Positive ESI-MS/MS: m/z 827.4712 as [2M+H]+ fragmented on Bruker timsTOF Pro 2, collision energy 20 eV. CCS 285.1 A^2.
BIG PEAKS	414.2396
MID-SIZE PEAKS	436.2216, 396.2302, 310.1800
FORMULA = C23H31N3O4
SMILES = C1C2CC3CC1CC(C(=O)NC(Cc1ccccc1)C(=O)NC(CO)C(N)=O)(C3)C2
